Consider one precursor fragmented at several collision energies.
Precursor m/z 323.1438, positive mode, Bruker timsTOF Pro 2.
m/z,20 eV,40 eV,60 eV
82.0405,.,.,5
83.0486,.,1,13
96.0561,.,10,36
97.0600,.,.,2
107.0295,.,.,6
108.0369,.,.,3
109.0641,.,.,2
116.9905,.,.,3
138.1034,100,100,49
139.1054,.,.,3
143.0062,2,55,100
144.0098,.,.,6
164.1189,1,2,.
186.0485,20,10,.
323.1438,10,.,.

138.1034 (C7H12N3+) dominates at low energy and 143.0062 (C7H5ClF+) at high energy.
1. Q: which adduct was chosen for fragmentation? [M+H]+
2. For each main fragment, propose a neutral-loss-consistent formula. 186.0485 C9H10ClFN+, 143.0062 C7H5ClF+, 138.1034 C7H12N3+, 96.0561 C4H6N3+, 83.0486 C3H5N3+
3. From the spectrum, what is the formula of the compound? C16H20ClFN4
4. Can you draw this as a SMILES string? CC(NCc1c(F)cccc1Cl)c1nnc2n1CCCCC2
